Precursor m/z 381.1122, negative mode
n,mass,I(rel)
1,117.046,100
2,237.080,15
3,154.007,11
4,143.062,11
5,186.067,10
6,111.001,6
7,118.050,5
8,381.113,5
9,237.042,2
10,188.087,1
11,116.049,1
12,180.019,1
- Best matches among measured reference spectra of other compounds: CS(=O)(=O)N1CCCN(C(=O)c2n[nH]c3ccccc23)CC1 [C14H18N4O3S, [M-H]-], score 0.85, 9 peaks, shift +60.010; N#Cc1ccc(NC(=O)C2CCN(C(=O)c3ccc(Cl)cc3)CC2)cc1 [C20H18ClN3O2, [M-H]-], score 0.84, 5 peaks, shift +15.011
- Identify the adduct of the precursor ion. [M-H]-
- Monoisotopic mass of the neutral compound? 382.1197
- So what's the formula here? C20H19ClN4O2
- Translate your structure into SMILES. O=C(c1cccc(Cl)c1)N1CCCN(C(=O)c2n[nH]c3ccccc23)CC1
- MS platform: Bruker timsTOF Pro 2
- Collision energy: 40 eV
- Collision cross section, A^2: 186.9
